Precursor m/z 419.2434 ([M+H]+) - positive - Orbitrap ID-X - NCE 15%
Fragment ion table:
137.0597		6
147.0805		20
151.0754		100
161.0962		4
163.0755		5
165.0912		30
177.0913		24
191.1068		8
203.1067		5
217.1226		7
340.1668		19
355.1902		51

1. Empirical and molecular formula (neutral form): C24H34O6
2. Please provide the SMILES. COCC(Cc1ccc(OC)c(OC)c1)C(COC)Cc1ccc(OC)c(OC)c1
3. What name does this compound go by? Phyllanthin
4. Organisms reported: Phyllanthus niruri, Phyllanthus amarus, Phyllanthus urinaria, Phyllanthus debilis
